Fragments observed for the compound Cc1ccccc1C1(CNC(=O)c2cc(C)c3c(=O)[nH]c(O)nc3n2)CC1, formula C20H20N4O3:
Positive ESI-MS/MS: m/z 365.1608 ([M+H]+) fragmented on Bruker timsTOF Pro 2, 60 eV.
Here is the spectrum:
115.0547=100
117.0704=89
91.0548=49
186.0314=40
105.0703=39
204.0412=35
130.0776=31
133.0406=16
129.0711=16
176.0468=13
158.0365=12
130.0409=7
105.0454=7
161.0353=6
120.0564=6
128.0634=6
CCS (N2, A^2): 185.7
